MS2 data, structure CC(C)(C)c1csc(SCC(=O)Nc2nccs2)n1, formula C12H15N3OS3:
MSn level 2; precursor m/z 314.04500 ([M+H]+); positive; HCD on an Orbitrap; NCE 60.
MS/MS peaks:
44.97930 (3, CHS+), 58.99485 (25, C2H3S+), 86.00568 (2, C3H4NS+), 93.06970 (4), 101.01659 (48, C3H5N2S+), 102.96686 (100), 113.01664 (7, C4H5N2S+), 113.04184 (4), 130.99834 (2), 141.01161 (2, C5H5N2OS+), 171.01708 (2, C7H9NS2+), 186.04057 (79, C8H12NS2+), 214.03564 (5, C9H12NOS2+)
